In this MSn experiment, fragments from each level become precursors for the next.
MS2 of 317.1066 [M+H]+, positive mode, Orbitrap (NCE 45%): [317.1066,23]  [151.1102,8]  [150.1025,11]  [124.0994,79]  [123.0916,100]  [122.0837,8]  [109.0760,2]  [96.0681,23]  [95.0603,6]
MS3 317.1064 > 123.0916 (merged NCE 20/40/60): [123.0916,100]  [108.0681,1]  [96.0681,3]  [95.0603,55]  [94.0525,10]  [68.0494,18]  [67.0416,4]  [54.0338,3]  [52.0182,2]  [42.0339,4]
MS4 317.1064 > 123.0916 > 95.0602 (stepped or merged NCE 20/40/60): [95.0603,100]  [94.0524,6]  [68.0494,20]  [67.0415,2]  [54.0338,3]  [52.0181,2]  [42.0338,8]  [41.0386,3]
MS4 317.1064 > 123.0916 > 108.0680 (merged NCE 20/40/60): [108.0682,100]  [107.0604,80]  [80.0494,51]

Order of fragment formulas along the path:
C15H17N4O2S+ -(C8H6N2O2S)-> C7H11N2+ -(C2H4)-> C5H7N2+
C15H17N4O2S+ -(C8H6N2O2S)-> C7H11N2+ -(CH3)-> C6H8N2+
formula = C15H16N4O2S
name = 4-({3-ETHYL-3H,4H,5H,6H,7H-IMIDAZO[4,5-C]PYRIDIN-5-YL}SULFONYL)BENZONITRILE
smiles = CCn1cnc2c1CN(S(=O)(=O)c1ccc(C#N)cc1)CC2
